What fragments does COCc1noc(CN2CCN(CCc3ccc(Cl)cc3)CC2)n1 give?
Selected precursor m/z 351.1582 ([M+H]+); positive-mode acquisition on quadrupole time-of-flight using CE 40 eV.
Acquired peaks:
70.066,225 97.076,65 98.084,258 103.055,89 111.092,52 112.100,78 139.031,1000 151.031,21 165.047,40 180.058,49 194.073,808 235.100,28 237.116,863
Ion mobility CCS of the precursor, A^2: 181.0
